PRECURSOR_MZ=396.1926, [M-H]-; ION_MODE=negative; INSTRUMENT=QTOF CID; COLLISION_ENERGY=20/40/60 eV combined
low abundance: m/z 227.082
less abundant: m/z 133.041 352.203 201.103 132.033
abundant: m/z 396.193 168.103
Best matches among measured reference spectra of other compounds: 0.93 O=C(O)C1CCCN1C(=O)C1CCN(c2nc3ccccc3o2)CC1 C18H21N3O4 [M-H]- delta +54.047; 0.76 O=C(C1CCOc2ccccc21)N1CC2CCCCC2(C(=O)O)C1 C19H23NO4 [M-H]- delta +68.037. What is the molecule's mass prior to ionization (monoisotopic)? 397.2002. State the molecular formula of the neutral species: C22H27N3O4. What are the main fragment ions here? 352.203 C21H26N3O2-; 168.103 C9H14NO2-; 133.041 C7H5N2O-. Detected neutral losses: CO2 (carbon dioxide) to 352.203. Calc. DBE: 11. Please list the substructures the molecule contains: carboxylic acid, amide, benzene ring, piperidine, pyrrolidine. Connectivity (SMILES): O=C(O)C1CC2CCCCC2N1C(=O)C1CCN(c2nc3ccccc3o2)CC1. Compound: 1-[1-(1,3-benzoxazol-2-yl)piperidine-4-carbonyl]-octahydro-1H-indole-2-carboxylic acid.
